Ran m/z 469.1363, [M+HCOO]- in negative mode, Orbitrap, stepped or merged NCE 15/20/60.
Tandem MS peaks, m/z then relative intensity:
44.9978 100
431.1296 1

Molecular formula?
C20H15F3N8
Molecular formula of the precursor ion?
C21H16F3N8O2-
What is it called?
Bozitinib
2D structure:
c1cc2nnc(C(F)(F)c3cc4cn(C)nc4cc3F)n2nc1-c1cnn(C2CC2)c1
